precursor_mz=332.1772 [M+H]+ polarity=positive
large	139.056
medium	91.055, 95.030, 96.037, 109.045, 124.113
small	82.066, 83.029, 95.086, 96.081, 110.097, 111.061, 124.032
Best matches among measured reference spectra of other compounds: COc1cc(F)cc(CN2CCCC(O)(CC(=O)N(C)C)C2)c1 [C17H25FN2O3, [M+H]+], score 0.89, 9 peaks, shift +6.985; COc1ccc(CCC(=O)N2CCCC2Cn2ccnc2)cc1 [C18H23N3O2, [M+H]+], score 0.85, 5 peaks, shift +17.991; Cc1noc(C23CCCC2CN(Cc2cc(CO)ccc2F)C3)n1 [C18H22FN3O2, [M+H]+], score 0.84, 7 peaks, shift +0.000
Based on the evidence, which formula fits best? C18H22FN3O2
Major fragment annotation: 139.056 C8H8FO+, 124.113 C8H14N+, 110.097 C7H12N+, 109.045 C7H6F+, 96.081 C6H10N+, 96.037 C6H5F+, 95.030 C6H4F+, 91.055 C7H7+
Are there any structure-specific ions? 109.045 = fluorobenzyl, 91.055 = benzyl/tropylium
Key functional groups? methoxy; tertiary amine; benzene ring; piperidine; aryl fluoride
Canonical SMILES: COc1ccc(Cc2noc(C34CCCN(CCC3)C4)n2)c(F)c1
Which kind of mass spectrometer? Bruker timsTOF Pro 2
Collision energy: 60 eV
CCS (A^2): 188.5
